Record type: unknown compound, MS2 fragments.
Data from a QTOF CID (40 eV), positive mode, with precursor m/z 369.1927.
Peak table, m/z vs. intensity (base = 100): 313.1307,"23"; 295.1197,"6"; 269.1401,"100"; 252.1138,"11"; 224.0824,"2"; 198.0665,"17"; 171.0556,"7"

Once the [M+H]+ adduct is accounted for, M = 369.1927 - 1.0073 = 368.1854 Da.
Taking C20H24N4O3 from the 59 candidates at 10 ppm (+1.6 ppm error, RDBE 11).
Given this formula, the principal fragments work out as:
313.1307 C16H17N4O3+, loss of butene (C4H8)
295.1197 C16H15N4O2+, loss of C4H10O
269.1401 C15H17N4O+, loss of a Boc group, as isobutene + CO2 (C5H8O2)
252.1138 C15H14N3O+, loss of C5H11NO2
198.0665 C11H8N3O+, loss of C9H17NO2
171.0556 C10H7N2O+, loss of C10H18N2O2
Spectrum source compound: CC(C)(C)OC(=O)NC1CCN(c2ncnc3c2oc2ccccc23)CC1, C20H24N4O3.
